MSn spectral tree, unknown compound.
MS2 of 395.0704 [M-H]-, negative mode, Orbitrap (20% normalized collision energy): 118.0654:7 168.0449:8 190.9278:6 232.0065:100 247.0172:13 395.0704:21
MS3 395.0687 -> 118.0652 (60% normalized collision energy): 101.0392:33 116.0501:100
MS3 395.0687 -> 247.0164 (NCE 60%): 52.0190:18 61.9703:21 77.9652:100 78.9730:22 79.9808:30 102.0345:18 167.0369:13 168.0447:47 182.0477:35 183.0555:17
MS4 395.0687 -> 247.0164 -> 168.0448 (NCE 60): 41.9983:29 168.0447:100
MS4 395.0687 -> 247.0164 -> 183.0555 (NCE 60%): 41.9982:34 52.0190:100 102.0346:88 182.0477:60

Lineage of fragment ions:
C20H15N2O5S- -(C12H7NO5S)-> C8H8N-
1. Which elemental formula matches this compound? C20H16N2O5S
2. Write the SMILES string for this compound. O=C1Nc2ccc(S(=O)(=O)NC(Cc3ccccc3)C(=O)O)c3cccc1c23
